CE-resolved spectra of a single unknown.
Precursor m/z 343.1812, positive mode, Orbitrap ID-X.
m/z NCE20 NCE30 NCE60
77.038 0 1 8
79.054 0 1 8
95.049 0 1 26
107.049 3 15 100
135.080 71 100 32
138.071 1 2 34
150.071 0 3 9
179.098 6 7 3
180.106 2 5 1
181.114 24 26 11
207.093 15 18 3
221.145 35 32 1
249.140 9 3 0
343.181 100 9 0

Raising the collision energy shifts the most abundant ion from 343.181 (C20H24FN2O2+) to 107.049 (C7H7O+).
Adduct	[M+H]+
Fragments	221.145 C13H18FN2+; 207.093 C11H12FN2O+; 181.114 C10H14FN2+; 138.071 C8H9FN+; 135.080 C9H11O+; 107.049 C7H7O+; 95.049 C6H7O+
Formula	C20H23FN2O2
Smiles	CCC(Oc1ccccc1)C(=O)N1CCN(c2ccc(F)cc2)CC1
Name	1-(4-fluorophenyl)-4-(2-phenoxybutanoyl)piperazine
